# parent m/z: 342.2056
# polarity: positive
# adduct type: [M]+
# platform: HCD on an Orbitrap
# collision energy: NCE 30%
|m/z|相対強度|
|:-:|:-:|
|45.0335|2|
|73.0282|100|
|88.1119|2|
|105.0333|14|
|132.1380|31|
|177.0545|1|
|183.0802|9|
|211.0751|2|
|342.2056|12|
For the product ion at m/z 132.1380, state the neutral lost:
C14H10O2
Neutral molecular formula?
C21H28NO3+
What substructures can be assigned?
ester, alcohol, quaternary ammonium, benzene ring
Elucidated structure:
CC[N+](C)(CC)CCOC(=O)C(O)(c1ccccc1)c1ccccc1
What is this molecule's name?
Methylbenactyzium
